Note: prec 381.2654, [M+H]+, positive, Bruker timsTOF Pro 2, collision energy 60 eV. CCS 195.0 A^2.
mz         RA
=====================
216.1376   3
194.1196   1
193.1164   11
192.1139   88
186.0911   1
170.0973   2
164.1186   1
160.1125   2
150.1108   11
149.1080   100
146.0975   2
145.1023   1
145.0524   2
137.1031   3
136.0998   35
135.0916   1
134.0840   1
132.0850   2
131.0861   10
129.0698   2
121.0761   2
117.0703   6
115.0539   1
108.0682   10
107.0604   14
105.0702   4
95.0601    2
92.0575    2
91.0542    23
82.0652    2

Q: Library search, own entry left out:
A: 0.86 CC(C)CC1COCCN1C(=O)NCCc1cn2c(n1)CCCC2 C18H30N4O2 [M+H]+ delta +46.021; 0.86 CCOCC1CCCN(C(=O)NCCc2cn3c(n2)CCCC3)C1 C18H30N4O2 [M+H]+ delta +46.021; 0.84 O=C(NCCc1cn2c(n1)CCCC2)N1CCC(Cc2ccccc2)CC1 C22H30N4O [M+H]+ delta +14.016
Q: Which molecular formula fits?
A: C23H32N4O
Q: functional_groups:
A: urea, benzene ring, pyrrolidine, imidazole
Q: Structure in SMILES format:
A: CCC(c1ccccc1)C1CCCN1C(=O)NCCc1cn2c(n1)CCCC2
